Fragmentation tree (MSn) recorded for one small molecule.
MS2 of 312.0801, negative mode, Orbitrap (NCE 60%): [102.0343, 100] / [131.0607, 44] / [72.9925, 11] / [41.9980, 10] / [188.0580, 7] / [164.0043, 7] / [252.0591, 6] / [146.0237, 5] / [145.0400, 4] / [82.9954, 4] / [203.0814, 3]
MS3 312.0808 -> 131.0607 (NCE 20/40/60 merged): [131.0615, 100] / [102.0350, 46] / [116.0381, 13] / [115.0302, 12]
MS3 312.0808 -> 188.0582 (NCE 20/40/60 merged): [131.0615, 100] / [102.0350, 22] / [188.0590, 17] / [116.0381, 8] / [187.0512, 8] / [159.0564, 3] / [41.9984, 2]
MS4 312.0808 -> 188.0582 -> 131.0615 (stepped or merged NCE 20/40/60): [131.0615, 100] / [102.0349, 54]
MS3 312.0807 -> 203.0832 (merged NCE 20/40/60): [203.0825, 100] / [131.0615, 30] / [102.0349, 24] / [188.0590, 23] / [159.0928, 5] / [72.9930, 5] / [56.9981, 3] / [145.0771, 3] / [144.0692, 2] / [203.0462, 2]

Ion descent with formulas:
C16H14N3O2S- -(C8H7NO2S)-> C8H7N2-
C16H14N3O2S- -(C6H6NS)-> C10H8N2O2- -(C2HO2)-> C8H7N2-
Anyone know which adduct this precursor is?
[M-H]-
Molecular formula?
C16H15N3O2S
What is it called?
4-(DIMETHYLAMINO)-N-[3-(THIOPHEN-2-YL)-1,2-OXAZOL-5-YL]BENZAMIDE
2D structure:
CN(C)c1ccc(C(=O)Nc2cc(-c3cccs3)no2)cc1
